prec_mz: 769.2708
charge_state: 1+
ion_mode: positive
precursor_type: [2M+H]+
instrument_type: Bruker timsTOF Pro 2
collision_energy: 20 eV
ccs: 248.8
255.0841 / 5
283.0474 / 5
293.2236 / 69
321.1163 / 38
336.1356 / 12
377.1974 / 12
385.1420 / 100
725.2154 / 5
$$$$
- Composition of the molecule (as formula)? C20H20N2O6
